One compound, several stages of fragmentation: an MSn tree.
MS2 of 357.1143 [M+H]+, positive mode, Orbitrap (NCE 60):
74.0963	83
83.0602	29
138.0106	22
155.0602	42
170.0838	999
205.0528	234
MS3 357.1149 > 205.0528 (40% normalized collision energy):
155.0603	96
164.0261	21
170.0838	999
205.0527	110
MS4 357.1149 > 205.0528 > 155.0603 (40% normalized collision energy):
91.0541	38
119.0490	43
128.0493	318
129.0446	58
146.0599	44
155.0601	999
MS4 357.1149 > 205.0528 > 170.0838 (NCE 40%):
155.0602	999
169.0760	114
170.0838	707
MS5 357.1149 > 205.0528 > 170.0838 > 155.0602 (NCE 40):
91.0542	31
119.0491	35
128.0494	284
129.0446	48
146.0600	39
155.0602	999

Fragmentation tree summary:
C15H22ClN4O2S+ -(C4H12N2O2S)-> C11H10ClN2+ -(CH3Cl)-> C10H7N2+
C15H22ClN4O2S+ -(C4H12N2O2S)-> C11H10ClN2+ -(Cl)-> C11H10N2+ -(CH3)-> C10H7N2+
Which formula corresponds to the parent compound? C15H21ClN4O2S
Give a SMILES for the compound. CCN(CC)S(=O)(=O)NC(c1ccc(Cl)cc1)c1nccn1C
